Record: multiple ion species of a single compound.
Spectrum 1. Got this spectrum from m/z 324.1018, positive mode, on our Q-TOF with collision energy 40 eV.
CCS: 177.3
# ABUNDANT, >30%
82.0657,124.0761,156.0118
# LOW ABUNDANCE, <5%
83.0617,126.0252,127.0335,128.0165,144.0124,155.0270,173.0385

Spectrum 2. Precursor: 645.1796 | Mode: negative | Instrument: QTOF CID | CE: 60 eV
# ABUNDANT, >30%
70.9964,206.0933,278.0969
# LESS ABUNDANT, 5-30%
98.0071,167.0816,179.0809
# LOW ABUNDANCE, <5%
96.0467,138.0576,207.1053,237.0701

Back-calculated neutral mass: 323.0945 from 324.1018 as [M+H]+, 323.0934 from 645.1796 as [2M-H]-.
FORMULA	C14H17N3O4S
FRAGMENTS	from the [2M-H]- precursor, 278.0969 C13H16N3O2S-, 179.0809 C9H11N2O2-, 167.0816 C8H11N2O2-, 98.0071 C4H4NS-
SMILES	Cc1nc(CNC(=O)C(C)c2c(C)noc2C)sc1C(=O)O
